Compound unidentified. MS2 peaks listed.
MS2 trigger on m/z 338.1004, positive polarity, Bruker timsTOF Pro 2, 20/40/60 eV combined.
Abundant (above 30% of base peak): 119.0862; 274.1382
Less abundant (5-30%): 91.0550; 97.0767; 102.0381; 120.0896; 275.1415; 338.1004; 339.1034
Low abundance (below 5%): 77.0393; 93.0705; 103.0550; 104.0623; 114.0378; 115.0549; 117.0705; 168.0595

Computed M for [M+H]+: 338.1004 - 1.0073 = 337.0931
82 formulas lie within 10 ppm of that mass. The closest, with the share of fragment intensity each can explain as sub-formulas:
C12H20FN3O3S2 +0.3 ppm, 92%
C13H13F2N7S +3.0 ppm, 60%
C11H19N3O7S -3.7 ppm, 62%
C15H19N3O2S2 +3.7 ppm, 93%
Fragments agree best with C15H19N3O2S2, which has 8 rings plus double bonds and a +3.7 ppm error.
Fragment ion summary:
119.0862 C9H11+, loss of C6H9N3O2S2
117.0705 C9H9+, loss of C6H11N3O2S2
104.0623 C8H8+, loss of C7H12N3O2S2
103.0550 C8H7+, loss of C7H13N3O2S2
91.0550 C7H7+, loss of C8H13N3O2S2; benzyl/tropylium
Pieces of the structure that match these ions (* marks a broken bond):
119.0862 *Cc1cc(C)cc(C)c1
117.0705 *Cc1cc(C)cc(C)c1
104.0623 *c1cc(C)cc(C)c1
103.0550 *c1cc(C)cc(C)c1
Which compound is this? 2-[(3,5-dimethylphenyl)methanesulfonyl]-5-(pyrrolidin-1-yl)-1,3,4-thiadiazole, C15H19N3O2S2, SMILES Cc1cc(C)cc(CS(=O)(=O)c2nnc(N3CCCC3)s2)c1.
